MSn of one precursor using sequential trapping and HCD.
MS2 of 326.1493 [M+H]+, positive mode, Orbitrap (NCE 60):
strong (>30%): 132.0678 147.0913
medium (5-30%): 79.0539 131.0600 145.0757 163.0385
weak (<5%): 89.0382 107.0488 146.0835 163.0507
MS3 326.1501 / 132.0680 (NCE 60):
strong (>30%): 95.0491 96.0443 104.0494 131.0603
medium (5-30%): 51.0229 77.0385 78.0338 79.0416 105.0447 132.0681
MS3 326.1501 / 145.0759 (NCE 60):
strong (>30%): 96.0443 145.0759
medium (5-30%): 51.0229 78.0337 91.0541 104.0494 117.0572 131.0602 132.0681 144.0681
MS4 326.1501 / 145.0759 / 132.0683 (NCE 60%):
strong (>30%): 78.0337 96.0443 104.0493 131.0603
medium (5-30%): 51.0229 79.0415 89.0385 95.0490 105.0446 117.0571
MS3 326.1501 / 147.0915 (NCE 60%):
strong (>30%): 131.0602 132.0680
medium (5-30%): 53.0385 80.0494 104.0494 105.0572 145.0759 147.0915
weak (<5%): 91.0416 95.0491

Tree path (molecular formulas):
C18H20N3O3+, minus C10H12NO3 gives C8H8N2+
C18H20N3O3+, minus C9H11NO3 gives C9H9N2+, minus CH gives C8H8N2+
C18H20N3O3+, minus C9H9NO3 gives C9H11N2+
{"formula": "C18H19N3O3", "smiles": "c1(CC(=O)O)ccc(C(=O)NC(c2nccc(C)n2)C2CC2)cc1"}
